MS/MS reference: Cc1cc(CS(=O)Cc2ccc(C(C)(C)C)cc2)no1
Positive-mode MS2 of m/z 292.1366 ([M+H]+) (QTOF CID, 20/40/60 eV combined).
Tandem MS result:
{91.0547, 54}
{104.0624, 25}
{105.0702, 90}
{115.0546, 42}
{117.0705, 370}
{119.0859, 121}
{131.0862, 27}
{132.0938, 250}
{147.1174, 1000}
Collision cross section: 172.6
